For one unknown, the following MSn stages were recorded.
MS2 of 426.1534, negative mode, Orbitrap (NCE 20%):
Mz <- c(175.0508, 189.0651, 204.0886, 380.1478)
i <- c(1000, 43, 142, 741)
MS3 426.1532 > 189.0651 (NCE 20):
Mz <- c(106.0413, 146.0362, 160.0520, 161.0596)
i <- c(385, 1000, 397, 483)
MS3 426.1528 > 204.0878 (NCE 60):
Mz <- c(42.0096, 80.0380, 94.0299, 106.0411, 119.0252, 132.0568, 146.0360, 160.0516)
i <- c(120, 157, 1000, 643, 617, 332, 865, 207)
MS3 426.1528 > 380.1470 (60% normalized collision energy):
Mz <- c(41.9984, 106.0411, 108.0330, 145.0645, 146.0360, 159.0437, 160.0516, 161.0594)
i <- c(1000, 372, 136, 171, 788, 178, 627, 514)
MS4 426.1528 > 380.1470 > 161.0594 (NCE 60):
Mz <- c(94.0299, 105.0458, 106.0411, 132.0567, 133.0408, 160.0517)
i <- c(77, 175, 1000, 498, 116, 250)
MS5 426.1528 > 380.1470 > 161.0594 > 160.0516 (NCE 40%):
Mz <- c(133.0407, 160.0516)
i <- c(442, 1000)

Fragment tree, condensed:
C19H20N7O5- -(C11H13N2O4)-> C8H7N5O-
C19H20N7O5- -(CH2O2)-> C18H18N7O3-
Adduct: [M+HCOO]-
Formula: C18H19N7O3
Smiles: COc1ccc(NC(=O)NCc2cccc(C(N)=O)c2)cc1-n1nnnc1C
